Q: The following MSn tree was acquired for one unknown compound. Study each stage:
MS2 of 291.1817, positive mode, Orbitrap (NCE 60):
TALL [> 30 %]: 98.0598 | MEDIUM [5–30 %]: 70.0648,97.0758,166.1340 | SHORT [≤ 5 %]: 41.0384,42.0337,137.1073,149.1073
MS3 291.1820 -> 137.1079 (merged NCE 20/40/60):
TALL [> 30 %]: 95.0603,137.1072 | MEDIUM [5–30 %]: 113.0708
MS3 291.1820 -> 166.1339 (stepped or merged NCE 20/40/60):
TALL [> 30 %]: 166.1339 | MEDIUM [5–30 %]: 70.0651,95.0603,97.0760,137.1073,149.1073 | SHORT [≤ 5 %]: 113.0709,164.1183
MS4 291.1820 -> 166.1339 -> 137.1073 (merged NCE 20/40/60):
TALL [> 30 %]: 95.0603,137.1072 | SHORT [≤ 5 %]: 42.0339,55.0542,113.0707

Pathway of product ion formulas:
C15H23N4O2+ -(C7H10N2O2)-> C8H13N2+
C15H23N4O2+ -(C6H7NO2)-> C9H16N3+ -(CH3N)-> C8H13N2+
ADDUCT	[M+H]+
FORMULA	C15H22N4O2
SMILES	Cc1cc(C2CCCN(C(=O)C3CCC(=O)N3C)C2)n[nH]1
